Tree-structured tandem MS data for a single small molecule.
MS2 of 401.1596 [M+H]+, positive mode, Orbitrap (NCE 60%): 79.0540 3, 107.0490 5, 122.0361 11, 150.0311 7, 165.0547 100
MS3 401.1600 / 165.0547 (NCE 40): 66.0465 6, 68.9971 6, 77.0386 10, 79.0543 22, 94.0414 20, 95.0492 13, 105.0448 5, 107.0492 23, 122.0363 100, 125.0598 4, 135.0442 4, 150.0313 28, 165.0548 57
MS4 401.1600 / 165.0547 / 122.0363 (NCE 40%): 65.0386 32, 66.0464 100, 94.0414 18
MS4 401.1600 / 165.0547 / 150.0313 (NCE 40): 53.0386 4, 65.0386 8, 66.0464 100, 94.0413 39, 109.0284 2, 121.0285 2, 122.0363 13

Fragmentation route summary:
C22H25O7+, minus C13H16O4 gives C9H9O3+, minus C2H3O gives C7H6O2+
C22H25O7+, minus C13H16O4 gives C9H9O3+, minus CH3 gives C8H6O3+
Formula: C22H24O7
Smiles: CC=CC1=CC2=C(CO1)C(=O)C(C)(OC(=O)c1c(C)cc(O)cc1OC)C(O)C2
Name: Kasanosin C
